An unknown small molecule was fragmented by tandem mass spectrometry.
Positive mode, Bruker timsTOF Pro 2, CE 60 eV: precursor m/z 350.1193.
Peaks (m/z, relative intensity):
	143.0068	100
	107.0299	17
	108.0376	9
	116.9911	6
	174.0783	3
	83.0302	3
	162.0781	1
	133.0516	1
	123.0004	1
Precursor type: [M+H]+. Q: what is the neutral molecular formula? C16H17ClFN5O. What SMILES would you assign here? COCCN(Cc1ccc(F)c(Cl)c1)c1ncnc2c1cnn2C.
